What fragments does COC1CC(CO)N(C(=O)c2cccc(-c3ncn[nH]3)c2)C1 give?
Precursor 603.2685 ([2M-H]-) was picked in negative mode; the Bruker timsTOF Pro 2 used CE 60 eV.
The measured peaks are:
large (30-100%)	239.096 [C13H11N4O-] 301.131 [C15H17N4O3-]
medium (5-30%)	144.056 [C8H6N3-] 188.050 269.105 [C14H13N4O2-]
small (0-5%)	172.050 187.063 [C9H7N4O-]
Collision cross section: 233.8
